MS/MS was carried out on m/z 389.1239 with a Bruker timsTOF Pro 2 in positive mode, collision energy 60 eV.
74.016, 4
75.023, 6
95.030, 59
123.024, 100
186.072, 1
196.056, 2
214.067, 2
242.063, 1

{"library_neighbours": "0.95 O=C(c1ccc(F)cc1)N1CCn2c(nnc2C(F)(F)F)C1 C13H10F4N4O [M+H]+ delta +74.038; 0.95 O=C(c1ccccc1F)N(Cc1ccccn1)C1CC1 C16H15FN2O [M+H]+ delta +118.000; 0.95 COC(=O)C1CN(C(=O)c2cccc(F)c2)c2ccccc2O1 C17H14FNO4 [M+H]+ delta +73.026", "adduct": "[M+H]+", "neutral_mass": "388.1147", "formula": "C19H15F3N4O2", "fragments": "123.024 C7H4FO+; 95.030 C6H4F+; 75.023 C6H3+", "smiles": "Cc1[nH]nc(C(F)F)c1NC(=O)c1cccc(NC(=O)c2ccc(F)cc2)c1"}
